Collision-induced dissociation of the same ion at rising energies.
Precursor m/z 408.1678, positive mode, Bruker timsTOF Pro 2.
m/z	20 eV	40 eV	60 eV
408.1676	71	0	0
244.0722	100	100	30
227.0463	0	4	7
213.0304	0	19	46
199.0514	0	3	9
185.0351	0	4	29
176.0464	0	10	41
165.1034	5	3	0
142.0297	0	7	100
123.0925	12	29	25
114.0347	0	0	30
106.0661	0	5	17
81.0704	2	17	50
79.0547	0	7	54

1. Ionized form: [M+H]+
2. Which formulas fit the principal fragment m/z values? 244.0722 C12H10N3O3+; 213.0304 C11H5N2O3+; 185.0351 C10H5N2O2+; 176.0464 C8H6N3O2+; 123.0925 C7H11N2+; 106.0661 C7H8N+; 81.0704 C6H9+; 79.0547 C6H7+
3. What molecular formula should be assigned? C21H21N5O4
4. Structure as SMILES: Cc1nc(C2(NC(=O)c3cc(-c4ccco4)nc4onc(C)c34)CCCCC2)no1
